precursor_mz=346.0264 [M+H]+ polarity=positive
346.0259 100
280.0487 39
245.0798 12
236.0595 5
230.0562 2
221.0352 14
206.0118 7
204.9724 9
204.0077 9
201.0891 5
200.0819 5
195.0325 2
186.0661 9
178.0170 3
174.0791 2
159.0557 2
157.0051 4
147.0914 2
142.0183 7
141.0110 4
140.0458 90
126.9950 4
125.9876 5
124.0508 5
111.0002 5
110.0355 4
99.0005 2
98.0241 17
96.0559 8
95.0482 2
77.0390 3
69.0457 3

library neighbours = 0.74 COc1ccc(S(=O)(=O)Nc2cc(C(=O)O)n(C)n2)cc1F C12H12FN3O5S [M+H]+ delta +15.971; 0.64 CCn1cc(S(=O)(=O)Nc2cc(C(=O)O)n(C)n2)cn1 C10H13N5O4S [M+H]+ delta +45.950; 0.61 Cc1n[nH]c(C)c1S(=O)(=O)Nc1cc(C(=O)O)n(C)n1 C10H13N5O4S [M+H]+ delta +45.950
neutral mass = 345.0186
candidate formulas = C12H12ClN3O5S (+1.5 ppm), C13H14Cl2N3O2P (-2.7 ppm), C12H5FN7O3P (+4.6 ppm), C13H4F5N3O3 (+5.3 ppm), C18H4F5NO (-6.3 ppm); 113 CHNOPSFCl formulas within 10 ppm
formula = C12H12ClN3O5S
diagnostic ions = 77.0390 = phenyl
groups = carboxylic acid; methoxy; sulfonamide; benzene ring; pyrazole; aryl chloride
smiles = COc1ccc(S(=O)(=O)Nc2cc(C(=O)O)n(C)n2)cc1Cl
instrument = Bruker timsTOF Pro 2
collision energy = stepped 20/40/60 eV
ccs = 179.4
